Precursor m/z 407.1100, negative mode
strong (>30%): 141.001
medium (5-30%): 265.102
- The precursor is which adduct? [M-H]-
- Which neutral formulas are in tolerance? C19H24N2O4S2 (-1.2 ppm), C19H19ClF2N4O2 (+2.0 ppm), C11H24Cl2F2N8S (-4.2 ppm); 99 CHNOPSFCl formulas within 5 ppm
- What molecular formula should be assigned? C19H24N2O4S2
- Annotated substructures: aniline nitrogen, sulfonamide, benzene ring
- Translate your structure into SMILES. c1ccccc1S(=O)(=O)N1CCCc2cc(NS(=O)(=O)CC(C)C)ccc21
- Which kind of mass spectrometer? Orbitrap ID-X
- Energy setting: NCE 20%
